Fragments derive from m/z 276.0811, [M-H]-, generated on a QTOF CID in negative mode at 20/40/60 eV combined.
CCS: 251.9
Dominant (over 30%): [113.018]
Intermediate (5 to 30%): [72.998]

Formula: C13H15N3O2S
Fragments: 113.018 C4H5N2S-
Rdbe: 8
Smiles: Cc1nnc(CN(C)C(C(=O)O)c2ccccc2)s1
